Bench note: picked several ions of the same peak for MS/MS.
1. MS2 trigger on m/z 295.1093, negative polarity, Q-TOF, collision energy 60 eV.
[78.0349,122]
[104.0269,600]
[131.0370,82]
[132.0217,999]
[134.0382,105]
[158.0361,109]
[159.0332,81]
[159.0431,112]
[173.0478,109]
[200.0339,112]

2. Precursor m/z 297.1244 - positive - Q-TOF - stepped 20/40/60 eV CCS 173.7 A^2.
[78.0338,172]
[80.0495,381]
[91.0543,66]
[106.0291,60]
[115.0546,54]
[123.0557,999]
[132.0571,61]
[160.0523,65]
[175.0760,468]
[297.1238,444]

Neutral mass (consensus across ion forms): 296.1166 from 295.1093 as [M-H]-; 296.1171 from 297.1244 as [M+H]+
Which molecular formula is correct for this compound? C17H16N2O3. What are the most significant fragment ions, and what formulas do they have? from the [M-H]- precursor, 200.0339 C11H6NO3-, 159.0431 C10H7O2-, 132.0217 C8H4O2-, 104.0269 C7H4O-, 78.0349 C5H4N-. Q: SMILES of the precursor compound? COc1cccc2cc(C(C)NC(=O)c3cccnc3)oc12. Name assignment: N-[1-(7-methoxy-1-benzofuran-2-yl)ethyl]pyridine-3-carboxamide.
